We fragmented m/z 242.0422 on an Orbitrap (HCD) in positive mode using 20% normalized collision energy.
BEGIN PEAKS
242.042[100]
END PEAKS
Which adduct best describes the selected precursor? [M+H]+
Formulas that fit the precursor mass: C9H3N7O2 (+0.4 ppm), C11H6F3NO2 (-0.6 ppm), C9H11N3OS2 (+2.4 ppm), C8H13ClFNO2S (+4.0 ppm), C7H13FNO3PS (+4.7 ppm); 11 CHNOPSFCl formulas within 5 ppm
Assigned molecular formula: C11H6F3NO2
